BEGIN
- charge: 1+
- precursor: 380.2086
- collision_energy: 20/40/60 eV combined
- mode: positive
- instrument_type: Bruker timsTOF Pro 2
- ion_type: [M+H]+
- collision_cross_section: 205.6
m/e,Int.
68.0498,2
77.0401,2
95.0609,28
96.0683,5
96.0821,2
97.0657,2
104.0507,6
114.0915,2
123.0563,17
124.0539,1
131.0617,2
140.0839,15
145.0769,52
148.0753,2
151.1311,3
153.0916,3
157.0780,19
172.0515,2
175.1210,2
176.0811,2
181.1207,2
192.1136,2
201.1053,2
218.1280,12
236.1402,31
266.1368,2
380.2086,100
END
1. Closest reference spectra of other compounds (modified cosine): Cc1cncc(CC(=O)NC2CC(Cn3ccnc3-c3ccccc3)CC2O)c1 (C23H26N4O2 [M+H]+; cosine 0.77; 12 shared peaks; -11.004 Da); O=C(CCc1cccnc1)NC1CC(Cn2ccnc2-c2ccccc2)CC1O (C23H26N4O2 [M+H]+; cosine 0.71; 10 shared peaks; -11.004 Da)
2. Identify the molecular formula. C21H25N5O2
3. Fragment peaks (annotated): 236.1402 C12H18N3O2+, 157.0780 C10H9N2+, 145.0769 C9H9N2+, 140.0839 C6H10N3O+, 123.0563 C6H7N2O+, 104.0507 C7H6N+, 96.0683 C5H8N2+, 95.0609 C5H7N2+
4. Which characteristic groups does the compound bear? amide, alcohol, benzene ring, imidazole
5. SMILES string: Cn1cncc1CC(=O)NC1CC(Cn2ccnc2-c2ccccc2)CC1O
